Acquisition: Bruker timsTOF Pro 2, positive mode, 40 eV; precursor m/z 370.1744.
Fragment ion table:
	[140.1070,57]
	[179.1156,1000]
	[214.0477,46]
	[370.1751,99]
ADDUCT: [M+Na]+
CANDIDATE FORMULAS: C18H25N3O4 (+1.9 ppm), C16H30FN3S2 (-3.9 ppm), C13H25F4N3O3 (+5.7 ppm); 35 CHNOPSFCl formulas within 10 ppm
FORMULA: C18H25N3O4
RDBE: 8
SMILES: CCC(=O)Nc1ccc(O)c(C(=O)NCCN2CCCCCC2=O)c1
